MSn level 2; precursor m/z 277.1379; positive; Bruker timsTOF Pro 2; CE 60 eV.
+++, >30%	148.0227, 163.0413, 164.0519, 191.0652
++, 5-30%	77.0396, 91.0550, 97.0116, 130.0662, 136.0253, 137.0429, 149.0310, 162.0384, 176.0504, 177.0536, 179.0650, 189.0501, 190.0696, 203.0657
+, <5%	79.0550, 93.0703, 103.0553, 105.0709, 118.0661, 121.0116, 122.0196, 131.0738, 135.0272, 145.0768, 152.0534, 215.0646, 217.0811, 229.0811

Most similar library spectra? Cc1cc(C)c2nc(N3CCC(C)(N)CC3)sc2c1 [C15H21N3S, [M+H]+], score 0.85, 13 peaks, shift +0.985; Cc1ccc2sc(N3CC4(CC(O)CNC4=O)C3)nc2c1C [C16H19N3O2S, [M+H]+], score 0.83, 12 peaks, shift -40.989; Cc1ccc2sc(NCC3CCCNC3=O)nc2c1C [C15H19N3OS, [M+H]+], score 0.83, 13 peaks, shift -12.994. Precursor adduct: [M+H]+. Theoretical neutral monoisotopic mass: 276.1296. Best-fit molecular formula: C15H20N2OS. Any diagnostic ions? 77.0396 = phenyl. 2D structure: Cc1ccc2sc(N3CCC(CO)CC3)nc2c1C.
